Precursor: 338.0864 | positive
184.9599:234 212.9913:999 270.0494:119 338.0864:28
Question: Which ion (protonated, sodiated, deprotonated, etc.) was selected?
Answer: [M+H]+
Question: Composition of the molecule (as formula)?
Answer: C15H20BrN3O
Question: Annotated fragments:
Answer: 270.0494 C12H17BrNO+, 212.9913 C9H10BrO+, 184.9599 C7H6BrO+
Question: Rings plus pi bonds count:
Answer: 7
Question: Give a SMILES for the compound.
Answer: CCOc1ccc(CNCCCn2ccnc2)cc1Br
Question: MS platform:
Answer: Orbitrap ID-X
Question: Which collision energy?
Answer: NCE 30
